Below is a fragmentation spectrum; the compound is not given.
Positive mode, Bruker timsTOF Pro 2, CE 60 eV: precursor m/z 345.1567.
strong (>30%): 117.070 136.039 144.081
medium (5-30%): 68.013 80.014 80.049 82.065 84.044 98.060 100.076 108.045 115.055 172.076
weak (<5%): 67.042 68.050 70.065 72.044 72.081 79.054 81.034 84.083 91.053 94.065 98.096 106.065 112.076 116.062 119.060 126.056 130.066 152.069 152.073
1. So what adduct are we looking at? [M+H]+
2. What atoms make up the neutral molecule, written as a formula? C17H20N4O4
3. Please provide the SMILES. CC1OCCN(C(=O)c2cc(C3CC3)no2)C1c1nc(C2CC2)no1
